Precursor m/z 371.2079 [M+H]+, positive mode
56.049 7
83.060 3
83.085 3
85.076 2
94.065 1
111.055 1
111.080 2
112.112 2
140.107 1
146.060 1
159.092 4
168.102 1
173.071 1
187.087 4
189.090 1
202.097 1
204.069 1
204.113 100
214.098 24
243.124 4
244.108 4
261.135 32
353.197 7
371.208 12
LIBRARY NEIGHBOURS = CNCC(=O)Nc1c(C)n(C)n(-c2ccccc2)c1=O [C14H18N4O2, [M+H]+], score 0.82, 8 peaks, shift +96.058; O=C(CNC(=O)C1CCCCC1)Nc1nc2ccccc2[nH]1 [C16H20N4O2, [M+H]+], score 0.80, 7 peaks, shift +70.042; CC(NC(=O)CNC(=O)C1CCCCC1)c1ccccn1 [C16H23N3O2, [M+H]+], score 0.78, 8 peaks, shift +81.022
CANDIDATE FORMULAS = C20H26N4O3 (+0.4 ppm), C16H31FO8 (+0.9 ppm), C19H30O7 (+4.0 ppm), C13H23FN10O2 (+4.5 ppm), C17H32F2O4S (+4.6 ppm); 28 CHNOPSFCl formulas within 5 ppm
FORMULA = C20H26N4O3
GROUPS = amide, benzene ring, pyrazole
SMILES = Cc1c(NC(=O)CNC(=O)C2CCCCC2)c(=O)n(-c2ccccc2)n1C
INSTRUMENT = Orbitrap ID-X
COLLISION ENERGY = 30% (normalized)
